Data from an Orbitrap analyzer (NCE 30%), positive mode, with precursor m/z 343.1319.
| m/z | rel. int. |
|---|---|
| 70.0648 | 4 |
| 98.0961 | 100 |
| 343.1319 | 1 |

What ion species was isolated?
[M+H]+
Formula:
C15H22N2O5S
Which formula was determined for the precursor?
C15H23N2O5S+
Q: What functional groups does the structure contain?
ester; methoxy; secondary amine; sulfonamide; benzene ring; piperidine
Proposed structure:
O=S(=O)(NC1CCCNC1C)c1ccc(C(=O)OC)c(OC)c1
